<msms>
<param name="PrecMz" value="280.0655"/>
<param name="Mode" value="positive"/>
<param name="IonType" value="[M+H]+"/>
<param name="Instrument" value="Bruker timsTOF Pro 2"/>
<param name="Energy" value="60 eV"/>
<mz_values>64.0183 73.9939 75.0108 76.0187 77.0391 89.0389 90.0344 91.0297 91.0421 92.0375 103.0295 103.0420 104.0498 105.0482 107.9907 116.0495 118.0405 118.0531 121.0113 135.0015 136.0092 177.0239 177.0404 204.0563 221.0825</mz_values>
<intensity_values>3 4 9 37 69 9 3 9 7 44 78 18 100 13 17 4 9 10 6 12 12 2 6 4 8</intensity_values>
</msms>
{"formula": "C14H9N5S", "smiles": "N#Cc1ccc(Sc2nnc(-c3ccccc3)[nH]2)nc1"}
